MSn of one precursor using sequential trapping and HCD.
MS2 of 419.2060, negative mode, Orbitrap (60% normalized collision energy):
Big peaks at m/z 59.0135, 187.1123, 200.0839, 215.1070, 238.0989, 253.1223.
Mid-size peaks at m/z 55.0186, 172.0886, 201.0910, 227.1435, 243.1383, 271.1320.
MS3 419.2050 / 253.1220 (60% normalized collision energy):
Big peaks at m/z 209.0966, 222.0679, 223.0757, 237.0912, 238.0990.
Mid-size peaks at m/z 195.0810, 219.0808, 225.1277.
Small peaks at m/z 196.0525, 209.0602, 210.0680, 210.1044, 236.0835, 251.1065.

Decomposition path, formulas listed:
C23H31O7-, minus C6H14O5 gives C17H17O2-
ADDUCT	[M-H]-
FORMULA	C23H32O7
CLASS	Diterpenoids
SMILES	COC(=O)C1(C)CCC(O)C2(C)c3c(O)cc(C(C)C)cc3C(O)C(OC(C)=O)C12
